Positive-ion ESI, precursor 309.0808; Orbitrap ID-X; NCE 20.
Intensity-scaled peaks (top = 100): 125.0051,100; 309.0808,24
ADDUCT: [M+H]+
FORMULA: C16H12N4OS
NAME: 5-(5-METHYLTHIOPHEN-2-YL)-3-[3-(1H-PYRAZOL-5-YL)PHENYL]-1,2,4-OXADIAZOLE
SMILES: Cc1ccc(-c2nc(-c3cccc(-c4ccn[nH]4)c3)no2)s1
